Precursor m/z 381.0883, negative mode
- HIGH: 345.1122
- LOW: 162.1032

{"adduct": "[M+Cl]-", "formula": "C17H19ClN4O2", "rdbe": "10", "smiles": "COc1cc(NC(=O)N2CCN(c3ccncc3)CC2)ccc1Cl", "instrument": "Orbitrap ID-X", "collision_energy": "15% (normalized)"}
